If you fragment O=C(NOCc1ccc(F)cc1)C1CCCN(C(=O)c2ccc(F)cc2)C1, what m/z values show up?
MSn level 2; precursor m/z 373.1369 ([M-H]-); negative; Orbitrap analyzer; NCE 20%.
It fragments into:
+++ (over 30%): 95.0298 [C6H4F-], 125.0404 [C7H6FO-], 264.0913 [C13H13FN2O3-], 373.1370 [C20H19F2N2O3-]
++ (5 to 30%): 41.9981 [CNO-], 123.0247 [C7H4FO-], 138.0356 [C7H5FNO-]
+ (up to 5%): 204.0825 [C12H11FNO-]
